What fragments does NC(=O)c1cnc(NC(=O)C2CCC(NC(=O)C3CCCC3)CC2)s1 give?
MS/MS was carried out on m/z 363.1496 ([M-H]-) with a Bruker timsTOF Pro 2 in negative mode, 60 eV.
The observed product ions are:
mz <- c(65.0165, 70.9835, 71.9918, 95.0250, 97.9950, 99.0029, 99.9871, 112.0761, 114.9968, 141.0006, 142.0088, 262.1559)
intensity <- c(4, 9, 4, 4, 28, 100, 5, 7, 21, 41, 26, 18)
ann <- c(NA, NA, NA, NA, "C3H2N2S-", "C3H3N2S-", NA, "C6H10NO-", NA, NA, "C4H4N3OS-", NA)
